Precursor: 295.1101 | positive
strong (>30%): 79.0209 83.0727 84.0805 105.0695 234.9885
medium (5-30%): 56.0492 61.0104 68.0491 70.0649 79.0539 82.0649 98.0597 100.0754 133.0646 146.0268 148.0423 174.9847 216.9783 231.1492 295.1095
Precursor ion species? [M+H-H2O]+
Suggest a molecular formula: C14H20N2O4S
Which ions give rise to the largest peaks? 105.0695 C8H9+, 84.0805 C5H10N+, 83.0727 C5H9N+
What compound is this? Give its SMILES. O=C(O)c1cccc(CCNS(=O)(=O)N2CCCCC2)c1
Instrument: Orbitrap ID-X
Energy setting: stepped or merged NCE 20/30/60
